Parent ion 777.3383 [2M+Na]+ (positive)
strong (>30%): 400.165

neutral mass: 377.1739
formula: C22H23N3O3
instrument: Bruker timsTOF Pro 2
collision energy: 40 eV
ccs: 272.5
